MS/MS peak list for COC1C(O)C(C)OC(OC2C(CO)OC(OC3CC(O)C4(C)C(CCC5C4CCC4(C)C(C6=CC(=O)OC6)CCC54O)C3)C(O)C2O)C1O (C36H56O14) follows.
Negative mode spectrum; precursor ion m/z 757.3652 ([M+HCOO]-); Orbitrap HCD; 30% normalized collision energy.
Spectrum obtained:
strong (>30%): 71.0136 73.0292 85.0292 89.0242 101.0243 113.0243 161.0457 389.2333
